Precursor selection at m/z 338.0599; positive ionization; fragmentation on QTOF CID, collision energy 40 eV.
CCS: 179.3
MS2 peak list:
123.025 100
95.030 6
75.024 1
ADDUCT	[M+H]+
FORMULA	C16H13ClFNO4
FRAGMENTS	123.025 C7H4FO+, 95.030 C6H4F+
SMILES	COC(=O)COc1ccc(NC(=O)c2ccccc2F)cc1Cl
